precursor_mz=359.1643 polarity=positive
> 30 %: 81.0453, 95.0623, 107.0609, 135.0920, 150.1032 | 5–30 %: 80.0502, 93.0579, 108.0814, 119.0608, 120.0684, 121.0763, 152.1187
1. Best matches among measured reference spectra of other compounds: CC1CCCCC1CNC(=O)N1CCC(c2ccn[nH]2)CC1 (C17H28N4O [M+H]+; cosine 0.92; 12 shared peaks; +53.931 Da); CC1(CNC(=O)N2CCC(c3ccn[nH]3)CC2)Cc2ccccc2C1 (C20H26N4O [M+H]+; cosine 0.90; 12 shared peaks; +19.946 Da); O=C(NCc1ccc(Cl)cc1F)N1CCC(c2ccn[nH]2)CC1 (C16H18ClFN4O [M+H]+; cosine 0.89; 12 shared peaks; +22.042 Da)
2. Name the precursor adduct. [M+H]+
3. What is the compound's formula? C19H23ClN4O
4. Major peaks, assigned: 135.0920 C8H11N2+, 95.0623 C5H7N2+, 81.0453 C4H5N2+
5. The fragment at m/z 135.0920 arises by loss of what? C11H13ClN2O
6. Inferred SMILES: O=C(NC1CC(c2ccc(Cl)cc2)C1)N1CCC(c2ccn[nH]2)CC1
7. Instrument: Bruker timsTOF Pro 2
8. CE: 60 eV
9. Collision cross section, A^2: 194.7
